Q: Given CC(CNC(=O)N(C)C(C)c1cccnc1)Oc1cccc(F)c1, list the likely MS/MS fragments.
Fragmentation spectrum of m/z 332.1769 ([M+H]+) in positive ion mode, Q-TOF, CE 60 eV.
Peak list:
mz,intensity,formula
77.039,12,C6H5+
78.034,17,C5H4N+
79.042,7,C5H5N+
79.055,7,C6H7+
80.050,35,C5H6N+
93.058,9,
104.050,2,
106.066,100,
108.082,13,
118.066,2,
121.077,20,
135.092,6,
CCS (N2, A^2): 171.1
